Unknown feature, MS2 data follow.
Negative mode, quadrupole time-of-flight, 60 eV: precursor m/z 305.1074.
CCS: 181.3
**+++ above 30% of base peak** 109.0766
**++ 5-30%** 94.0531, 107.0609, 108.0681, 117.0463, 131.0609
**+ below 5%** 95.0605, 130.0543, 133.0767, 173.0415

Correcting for [M-H]-, the parent compound comes out at 305.1074 + 1.0073 = 306.1147 Da.
Mass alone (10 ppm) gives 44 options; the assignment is C14H18N4O2S, error -1.2 ppm, RDBE 8.
Fragments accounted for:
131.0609 C8H7N2-, loss of C6H10N2O2S
117.0463 C7H5N2-, loss of C7H12N2O2S
109.0766 C6H9N2-, loss of C8H8N2O2S
108.0681 C6H8N2-, loss of C8H9N2O2S
107.0609 C6H7N2-, loss of C8H10N2O2S
94.0531 C5H6N2-, loss of C9H11N2O2S
It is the C14H18N4O2S compound drawn as Cc1nn(C)c(C)c1S(=O)(=O)Nc1cccnc1C1CC1.
